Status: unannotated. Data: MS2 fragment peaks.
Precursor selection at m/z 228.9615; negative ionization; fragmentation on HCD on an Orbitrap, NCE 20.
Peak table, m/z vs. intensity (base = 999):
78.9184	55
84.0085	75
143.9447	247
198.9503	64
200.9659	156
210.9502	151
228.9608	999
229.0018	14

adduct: [M-H]-
formula: C7H7BrN2O2
class: Carboxylic acids and derivatives
name: Mukanadin C
smiles: O=C1NCC(O)n2cc(Br)cc21
